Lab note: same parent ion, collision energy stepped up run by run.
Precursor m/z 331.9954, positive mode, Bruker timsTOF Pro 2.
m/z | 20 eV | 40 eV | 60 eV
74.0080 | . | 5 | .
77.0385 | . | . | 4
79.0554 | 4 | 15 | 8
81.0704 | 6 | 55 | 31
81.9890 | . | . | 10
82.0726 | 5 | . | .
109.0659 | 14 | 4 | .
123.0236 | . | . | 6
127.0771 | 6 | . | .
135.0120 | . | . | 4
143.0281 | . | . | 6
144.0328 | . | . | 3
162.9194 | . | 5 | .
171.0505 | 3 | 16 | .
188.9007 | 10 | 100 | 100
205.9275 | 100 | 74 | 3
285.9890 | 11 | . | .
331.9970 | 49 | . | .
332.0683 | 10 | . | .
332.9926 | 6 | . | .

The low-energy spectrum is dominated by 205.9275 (C5H5BrNOS+), the high-energy spectrum by 188.9007 (C5H2BrOS+).
{"adduct": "[M+H]+", "formula": "C12H14BrNO3S", "smiles": "O=C(NC1CCC(C(=O)O)CC1)c1sccc1Br"}
